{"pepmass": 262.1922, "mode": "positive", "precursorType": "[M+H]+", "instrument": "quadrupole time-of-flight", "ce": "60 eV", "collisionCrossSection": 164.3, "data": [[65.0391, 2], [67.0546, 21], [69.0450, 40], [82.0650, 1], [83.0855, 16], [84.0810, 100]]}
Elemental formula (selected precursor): C15H24N3O+. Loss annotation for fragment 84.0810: C10H14N2O. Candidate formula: C15H23N3O. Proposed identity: N-[2-(1H-imidazol-1-yl)cyclopentyl]cyclohexanecarboxamide. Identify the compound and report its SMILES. n1(C2CCCC2NC(=O)C2CCCCC2)ccnc1.
